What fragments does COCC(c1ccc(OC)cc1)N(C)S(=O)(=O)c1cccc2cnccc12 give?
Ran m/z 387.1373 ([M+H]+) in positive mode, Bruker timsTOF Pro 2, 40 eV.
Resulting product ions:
# Dominant (> 30 %)
223.0541
# Intermediate (5–30 %)
129.0579, 130.0653, 146.0608
# Minor (≤ 5 %)
135.0812, 145.0531, 165.0920, 194.0277
